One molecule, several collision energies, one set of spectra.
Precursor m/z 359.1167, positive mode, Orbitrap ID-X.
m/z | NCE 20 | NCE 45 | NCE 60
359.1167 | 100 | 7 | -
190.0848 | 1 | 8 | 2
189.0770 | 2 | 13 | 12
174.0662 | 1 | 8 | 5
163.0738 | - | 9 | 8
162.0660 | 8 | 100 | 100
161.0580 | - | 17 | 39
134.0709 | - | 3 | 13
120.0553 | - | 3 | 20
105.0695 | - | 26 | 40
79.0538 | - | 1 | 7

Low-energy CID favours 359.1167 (C17H19N4O3S+), whereas high-energy CID favours 162.0660 (C8H8N3O+).
1. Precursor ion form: [M+H]+
2. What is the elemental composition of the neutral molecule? C17H18N4O3S
3. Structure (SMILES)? CCc1ccccc1S(=O)(=O)N1CCc2nc3cc[nH]n3c(=O)c2C1
